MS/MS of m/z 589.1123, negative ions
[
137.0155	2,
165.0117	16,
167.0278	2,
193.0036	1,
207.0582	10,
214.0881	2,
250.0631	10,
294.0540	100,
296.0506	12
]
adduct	[2M-H]-
neutral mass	295.0611
formula	C14H14ClNO4
precursor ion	C28H27Cl2N2O8-
fragments	294.0540 C14H13ClNO4-; 250.0631 C13H13ClNO2-; 165.0117 C9H6ClO-
rdbe	8
smiles	c1ccc(Cl)c2oc(C(=O)NC(C)(C)C(=O)O)c(C)c12
instrument	Bruker timsTOF Pro 2
collision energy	20/40/60 eV combined
ccs	230.1
